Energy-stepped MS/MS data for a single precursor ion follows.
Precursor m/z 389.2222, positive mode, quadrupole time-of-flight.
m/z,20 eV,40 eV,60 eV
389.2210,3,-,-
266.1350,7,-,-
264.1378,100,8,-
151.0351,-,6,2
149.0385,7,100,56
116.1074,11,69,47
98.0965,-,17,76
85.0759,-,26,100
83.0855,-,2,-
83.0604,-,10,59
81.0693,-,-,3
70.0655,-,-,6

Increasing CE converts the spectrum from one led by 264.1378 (C10H22N3O3S+) to one led by 85.0759 (C4H9N2+).
{"adduct": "[M+H]+", "fragments": "264.1378 C10H22N3O3S+; 116.1074 C6H14NO+; 98.0965 C6H12N+; 85.0759 C4H9N2+; 83.0604 C4H7N2+", "formula": "C17H32N4O4S", "smiles": "CC1CN(S(=O)(=O)N2CCN(C(=O)NC3CCCCC3)CC2)CC(C)O1"}
